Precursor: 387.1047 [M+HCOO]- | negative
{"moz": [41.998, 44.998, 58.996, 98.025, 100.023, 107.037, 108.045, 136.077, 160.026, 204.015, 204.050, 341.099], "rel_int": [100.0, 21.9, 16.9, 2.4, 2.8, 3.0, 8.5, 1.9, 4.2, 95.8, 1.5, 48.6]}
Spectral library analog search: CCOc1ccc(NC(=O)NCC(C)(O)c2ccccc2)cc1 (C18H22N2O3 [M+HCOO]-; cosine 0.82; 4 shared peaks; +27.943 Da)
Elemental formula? C15H22N2O3S2
Product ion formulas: 341.099 C15H21N2O3S2-, 204.015 C7H10NO2S2-, 41.998 CNO-
Suggested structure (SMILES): OC1(CNC(=O)Nc2ccccc2OCC)CSCCSC1
Instrument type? Orbitrap ID-X, MSn scans merged into one pseudo-MS2
CE: stepped or merged NCE 15/20/40/60
